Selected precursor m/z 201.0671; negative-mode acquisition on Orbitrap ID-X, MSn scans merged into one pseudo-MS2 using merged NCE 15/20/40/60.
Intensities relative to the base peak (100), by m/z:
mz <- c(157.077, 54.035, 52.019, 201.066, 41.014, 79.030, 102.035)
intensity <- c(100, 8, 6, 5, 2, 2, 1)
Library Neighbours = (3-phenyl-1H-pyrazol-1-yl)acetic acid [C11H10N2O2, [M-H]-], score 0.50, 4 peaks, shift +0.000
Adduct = [M-H]-
Candidate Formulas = C11H10N2O2 (+0.7 ppm), C8H14ClF3 (+3.8 ppm), C6H13F3N2S (-3.8 ppm), C6H11ClN6 (+5.0 ppm); 5 CHNOPSFCl formulas within 5 ppm
Formula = C11H10N2O2
Fragments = 157.077 C10H9N2-
Neutral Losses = CO2 (carbon dioxide) to 157.077
Groups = carboxylic acid, benzene ring, pyrazole
Smiles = Cc1c(-c2ccccc2)n[nH]c1C(=O)O
